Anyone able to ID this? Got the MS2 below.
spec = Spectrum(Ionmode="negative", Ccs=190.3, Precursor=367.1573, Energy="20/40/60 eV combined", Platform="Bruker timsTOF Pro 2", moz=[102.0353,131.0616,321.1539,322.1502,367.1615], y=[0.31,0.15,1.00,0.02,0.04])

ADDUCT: [M+HCOO]-
NEUTRAL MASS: 322.1605
PRECURSOR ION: C17H21F2N4O3-
FRAGMENTS: 321.1539 C16H19F2N4O-; 131.0616 C8H7N2-; 102.0353 C7H4N-
NEUTRAL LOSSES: CH2O2 (formic acid from the adduct) to 321.1539
FORMULA: C16H20F2N4O
RDBE: 8
GROUPS: tertiary amine, nitrile, urea, benzene ring, piperidine
SMILES: N#Cc1cccc(CNC(=O)NC2CCN(CC(F)F)CC2)c1
